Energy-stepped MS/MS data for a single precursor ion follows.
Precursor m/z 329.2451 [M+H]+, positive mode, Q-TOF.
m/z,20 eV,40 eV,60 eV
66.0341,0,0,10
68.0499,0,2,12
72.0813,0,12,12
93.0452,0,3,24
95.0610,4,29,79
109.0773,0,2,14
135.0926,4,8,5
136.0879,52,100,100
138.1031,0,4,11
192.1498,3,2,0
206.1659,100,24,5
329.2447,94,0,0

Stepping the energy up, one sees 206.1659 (C12H20N3+) lose its lead to 136.0879 (C7H10N3+).
Question: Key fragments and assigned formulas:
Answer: 206.1659 C12H20N3+, 138.1031 C7H12N3+, 136.0879 C7H10N3+, 109.0773 C6H9N2+, 95.0610 C5H7N2+, 93.0452 C5H5N2+, 72.0813 C4H10N+, 68.0499 C4H6N+
Question: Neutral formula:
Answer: C18H28N6
Question: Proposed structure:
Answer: CCN1CCCC(CN(C)c2cc(C)ncn2)C1c1cnn(C)c1
Question: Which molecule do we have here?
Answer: N-{[(2R,3S)-1-ethyl-2-(1-methyl-1H-pyrazol-4-yl)piperidin-3-yl]methyl}-N,6-dimethylpyrimidin-4-amine
